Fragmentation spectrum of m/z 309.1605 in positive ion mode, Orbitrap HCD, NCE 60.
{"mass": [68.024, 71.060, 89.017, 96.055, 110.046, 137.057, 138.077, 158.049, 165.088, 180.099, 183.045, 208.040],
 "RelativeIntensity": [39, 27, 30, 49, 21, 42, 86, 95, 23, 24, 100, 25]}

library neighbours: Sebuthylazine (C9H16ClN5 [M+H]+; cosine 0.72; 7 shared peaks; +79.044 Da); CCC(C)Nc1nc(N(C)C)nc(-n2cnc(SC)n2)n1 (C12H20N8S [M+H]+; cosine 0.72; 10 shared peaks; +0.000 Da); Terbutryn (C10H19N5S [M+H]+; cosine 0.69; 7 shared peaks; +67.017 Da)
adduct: [M+H]+
formula: C12H20N8S
fragments: 208.040 C6H6N7S+, 138.077 C5H8N5+, 68.024 C2H2N3+
rdbe: 7
groups: thioether
smiles: CCNc1nc(NC(C)(C)C)nc(-n2cnc(SC)n2)n1
name: N2-TERT-BUTYL-N4-ETHYL-6-[3-(METHYLSULFANYL)-1H-1,2,4-TRIAZOL-1-YL]-1,3,5-TRIAZINE-2,4-DIAMINE
